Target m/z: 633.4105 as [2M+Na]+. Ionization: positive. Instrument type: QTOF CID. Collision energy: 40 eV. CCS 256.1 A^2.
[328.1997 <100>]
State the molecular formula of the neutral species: C17H27N3O2. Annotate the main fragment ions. 328.1997 C17H27N3NaO2+.
